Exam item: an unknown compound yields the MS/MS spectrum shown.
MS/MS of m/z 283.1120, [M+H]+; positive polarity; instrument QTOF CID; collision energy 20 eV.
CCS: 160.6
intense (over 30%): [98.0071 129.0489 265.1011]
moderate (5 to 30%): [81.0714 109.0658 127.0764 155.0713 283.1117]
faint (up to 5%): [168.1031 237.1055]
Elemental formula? C13H18N2O3S
Please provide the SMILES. CN(Cc1cscn1)C(=O)C1CCCC(C(=O)O)C1
